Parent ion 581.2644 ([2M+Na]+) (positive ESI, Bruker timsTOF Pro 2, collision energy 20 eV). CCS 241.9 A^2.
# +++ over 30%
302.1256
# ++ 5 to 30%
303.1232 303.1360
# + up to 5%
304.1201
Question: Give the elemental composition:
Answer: C17H17N3O
Question: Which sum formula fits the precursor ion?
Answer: C34H34N6NaO2+
